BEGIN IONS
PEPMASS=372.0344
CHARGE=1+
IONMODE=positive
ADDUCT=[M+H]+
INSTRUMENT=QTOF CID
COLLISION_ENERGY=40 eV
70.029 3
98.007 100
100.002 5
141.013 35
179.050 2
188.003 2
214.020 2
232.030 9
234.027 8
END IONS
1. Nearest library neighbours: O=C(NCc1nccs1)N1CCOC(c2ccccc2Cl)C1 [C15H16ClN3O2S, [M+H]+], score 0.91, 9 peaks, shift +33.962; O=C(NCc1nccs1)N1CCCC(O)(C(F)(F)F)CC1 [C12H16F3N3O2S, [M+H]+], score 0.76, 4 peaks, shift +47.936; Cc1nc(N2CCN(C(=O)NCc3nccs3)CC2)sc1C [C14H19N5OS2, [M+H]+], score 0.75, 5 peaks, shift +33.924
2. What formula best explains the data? C15H15Cl2N3O2S
3. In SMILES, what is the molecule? O=C(NCc1nccs1)N1CCOC(c2ccc(Cl)c(Cl)c2)C1
